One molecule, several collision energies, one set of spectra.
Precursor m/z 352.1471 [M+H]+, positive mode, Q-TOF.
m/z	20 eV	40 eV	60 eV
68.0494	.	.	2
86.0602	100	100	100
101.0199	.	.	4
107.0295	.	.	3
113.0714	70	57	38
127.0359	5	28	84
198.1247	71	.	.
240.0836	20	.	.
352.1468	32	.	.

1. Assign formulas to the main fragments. 240.0836 C12H12F2NO2+; 127.0359 C7H5F2+; 113.0714 C5H9N2O+; 86.0602 C4H8NO+
2. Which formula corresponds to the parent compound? C17H19F2N3O3
3. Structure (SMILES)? c1(C(C)C)nnc(C2COCCN2C(=O)Cc2cccc(F)c2F)o1
